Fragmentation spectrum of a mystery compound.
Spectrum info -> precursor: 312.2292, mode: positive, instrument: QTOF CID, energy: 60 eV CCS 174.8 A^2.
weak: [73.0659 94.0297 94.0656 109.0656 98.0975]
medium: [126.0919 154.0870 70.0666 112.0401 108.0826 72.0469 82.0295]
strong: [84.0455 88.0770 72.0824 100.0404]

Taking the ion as [M+H]+, the neutral mass is 312.2292 - 1.0073 = 311.2219 Da.
Candidates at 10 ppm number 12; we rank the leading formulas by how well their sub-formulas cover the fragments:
C16H29N3O3 +3.3 ppm, 98%
C21H29NO -9.6 ppm, 78%
C11H27F2N7O -8.3 ppm, 47%
C9H29N9OS +1.1 ppm, 46%
The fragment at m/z 100.0404 argues against C21H29NO, since only C16H29N3O3 gives a fit, namely C4H6NO2+.
Taking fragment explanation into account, C16H29N3O3 ranks highest (+3.3 ppm; RDBE 4).
Assign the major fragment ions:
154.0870 C8H12NO2+, loss of C8H18N2O
126.0919 C7H12NO+, loss of C9H18N2O2
100.0404 C4H6NO2+, loss of C12H24N2O
88.0770 C4H10NO+, loss of C12H20N2O2
84.0455 C4H6NO+, loss of C12H24N2O2
72.0824 C4H10N+, loss of C12H20N2O3
70.0666 C4H8N+, loss of C12H22N2O3; pyrrolinium (proline/pyrrolidine immonium)
Assign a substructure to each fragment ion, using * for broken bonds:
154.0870 *C(=O)C1CC(=O)N(C(C)C)C1
126.0919 *C1CC(=O)N(C(C)C)C1
88.0770 *N1CCOCC1
84.0455 *N1CCOCC1
Final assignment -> N-[2-methyl-2-(morpholin-4-yl)propyl]-5-oxo-1-(propan-2-yl)pyrrolidine-3-carboxamide, C16H29N3O3, C(=O)(NCC(C)(C)N1CCOCC1)C1CC(=O)N(C(C)C)C1
